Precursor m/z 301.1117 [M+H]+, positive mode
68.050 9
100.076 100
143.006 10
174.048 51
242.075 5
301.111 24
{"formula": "C14H18ClFN2O2", "smiles": "COC1CNC(C(=O)N(C)Cc2ccc(F)cc2Cl)C1", "instrument": "Bruker timsTOF Pro 2", "collision_energy": "20 eV", "ccs": "166.9"}
